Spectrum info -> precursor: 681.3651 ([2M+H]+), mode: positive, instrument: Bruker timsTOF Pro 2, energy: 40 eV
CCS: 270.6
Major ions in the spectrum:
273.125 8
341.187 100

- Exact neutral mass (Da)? 340.1787
- Determine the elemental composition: C20H24N2O3
- MS2 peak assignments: 341.187 C20H25N2O3+, 273.125 C15H17N2O3+
- What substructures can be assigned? amide; methoxy; benzene ring; pyridine
- Structural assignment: CCc1cc(C(=O)N(c2ccc(OC)cc2)C(C)C2CC2)cc(=O)[nH]1
